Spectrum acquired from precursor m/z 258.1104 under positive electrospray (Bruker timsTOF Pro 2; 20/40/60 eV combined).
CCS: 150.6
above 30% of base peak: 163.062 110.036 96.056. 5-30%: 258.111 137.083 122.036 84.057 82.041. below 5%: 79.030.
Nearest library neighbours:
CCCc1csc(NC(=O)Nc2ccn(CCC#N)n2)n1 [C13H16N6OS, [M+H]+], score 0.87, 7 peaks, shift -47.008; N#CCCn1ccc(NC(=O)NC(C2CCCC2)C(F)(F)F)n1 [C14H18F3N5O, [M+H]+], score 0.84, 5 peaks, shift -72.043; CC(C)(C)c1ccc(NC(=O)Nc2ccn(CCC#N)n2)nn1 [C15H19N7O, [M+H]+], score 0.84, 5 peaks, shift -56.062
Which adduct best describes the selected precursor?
[M+H]+
Molecule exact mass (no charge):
257.1025
Molecular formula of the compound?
C11H11N7O
Structure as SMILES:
c1(NC(=O)Nc2cccnn2)ccn(CCC#N)n1
